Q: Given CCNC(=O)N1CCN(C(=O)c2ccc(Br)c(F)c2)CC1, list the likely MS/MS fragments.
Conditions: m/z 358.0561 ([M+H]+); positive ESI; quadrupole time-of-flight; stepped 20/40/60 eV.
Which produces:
- tall: 172.9400 [C6H3BrF+]	200.9351 [C7H3BrFO+]	287.0193 [C11H13BrFN2O+]
- medium: 94.0220 [C6H3F+]	243.9773 [C9H8BrFNO+]
- short: 269.9931 [C11H10BrFNO+]
Collision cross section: 172.4
